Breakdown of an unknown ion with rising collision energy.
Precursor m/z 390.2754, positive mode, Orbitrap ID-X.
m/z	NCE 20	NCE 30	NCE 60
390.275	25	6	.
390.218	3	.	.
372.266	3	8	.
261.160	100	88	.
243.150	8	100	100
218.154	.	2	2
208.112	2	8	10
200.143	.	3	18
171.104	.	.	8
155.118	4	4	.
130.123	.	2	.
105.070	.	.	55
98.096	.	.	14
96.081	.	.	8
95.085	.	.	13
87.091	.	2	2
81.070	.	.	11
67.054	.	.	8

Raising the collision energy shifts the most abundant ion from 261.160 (C15H21N2O2+) to 243.150 (C15H19N2O+).
ADDUCT: [M+H]+
FRAGMENTS: 261.160 C15H21N2O2+, 243.150 C15H19N2O+, 200.143 C14H18N+, 105.070 C8H9+, 98.096 C6H12N+, 95.085 C7H11+, 81.070 C6H9+
FORMULA: C22H35N3O3
SMILES: CC1CC(CNC(=O)NCC2CCN(CC(O)c3ccccc3)CC2)CCO1
